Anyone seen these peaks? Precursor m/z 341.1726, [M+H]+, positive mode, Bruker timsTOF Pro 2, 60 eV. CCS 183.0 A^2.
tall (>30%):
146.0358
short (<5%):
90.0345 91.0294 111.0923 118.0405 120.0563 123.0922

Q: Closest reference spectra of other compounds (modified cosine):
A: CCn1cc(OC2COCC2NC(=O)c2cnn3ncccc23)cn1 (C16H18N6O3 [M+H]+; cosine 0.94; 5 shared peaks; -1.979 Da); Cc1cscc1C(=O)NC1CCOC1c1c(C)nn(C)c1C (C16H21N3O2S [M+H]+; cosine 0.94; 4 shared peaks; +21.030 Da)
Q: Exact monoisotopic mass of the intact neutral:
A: 340.1648
Q: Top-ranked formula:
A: C17H20N6O2
Q: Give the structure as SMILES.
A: c1cnn2ncc(C(=O)NC3CCOC3c3c(C)nn(C)c3C)c2c1
